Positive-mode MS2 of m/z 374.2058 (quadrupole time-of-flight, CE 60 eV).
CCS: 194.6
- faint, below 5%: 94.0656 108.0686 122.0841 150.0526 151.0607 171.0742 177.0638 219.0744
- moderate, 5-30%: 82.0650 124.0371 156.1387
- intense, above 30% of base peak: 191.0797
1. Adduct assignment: [M+H]+
2. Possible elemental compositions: C18H26F3N3O2 (+2.2 ppm), C21H25F2N3O (+5.2 ppm), C11H23F4N9O (+6.3 ppm), C13H29F2N5O3S (+7.0 ppm), C18H32FN3S2 (-9.8 ppm); 55 CHNOPSFCl formulas within 10 ppm
3. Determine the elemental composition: C18H26F3N3O2
4. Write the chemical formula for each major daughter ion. 219.0744 C9H10F3N2O+; 191.0797 C8H10F3N2+; 156.1387 C9H18NO+; 122.0841 C7H10N2+; 82.0650 C5H8N+
5. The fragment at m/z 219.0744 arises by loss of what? C9H17NO
6. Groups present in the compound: amide; piperidine; pyrazole; trifluoromethyl
7. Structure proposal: Cc1nn(CC(F)(F)F)c(C)c1CC(=O)N1CCC(C2CCOC2)CC1
